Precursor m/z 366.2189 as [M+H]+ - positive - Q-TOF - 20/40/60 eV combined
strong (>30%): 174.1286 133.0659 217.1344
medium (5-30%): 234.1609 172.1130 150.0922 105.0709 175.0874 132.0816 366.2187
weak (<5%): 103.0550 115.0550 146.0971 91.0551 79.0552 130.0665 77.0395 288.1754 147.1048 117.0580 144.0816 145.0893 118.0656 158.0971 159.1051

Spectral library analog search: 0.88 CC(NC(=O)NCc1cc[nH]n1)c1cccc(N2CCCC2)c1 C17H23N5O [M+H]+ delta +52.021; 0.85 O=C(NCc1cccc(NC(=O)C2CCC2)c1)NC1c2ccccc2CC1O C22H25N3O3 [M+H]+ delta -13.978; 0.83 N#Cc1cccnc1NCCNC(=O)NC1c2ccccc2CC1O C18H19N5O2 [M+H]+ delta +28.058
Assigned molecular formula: C22H27N3O2
Precursor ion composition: C22H28N3O2+
Identify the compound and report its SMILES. CC(NC(=O)NC1c2ccccc2CC1O)c1cccc(N2CCCC2)c1
